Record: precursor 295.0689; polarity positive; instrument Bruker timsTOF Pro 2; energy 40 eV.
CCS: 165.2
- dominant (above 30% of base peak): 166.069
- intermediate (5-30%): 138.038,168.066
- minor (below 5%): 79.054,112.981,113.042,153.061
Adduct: [M+H]+
Formula: C12H14N4OS2
Fragments: 166.069 C9H12NS+; 138.038 C7H8NS+
Smiles: c1nsnc1C(=O)NCCc1nc2c(s1)CCCC2
Name: N-[2-(4,5,6,7-tetrahydro-1,3-benzothiazol-2-yl)ethyl]-1,2,5-thiadiazole-3-carboxamide
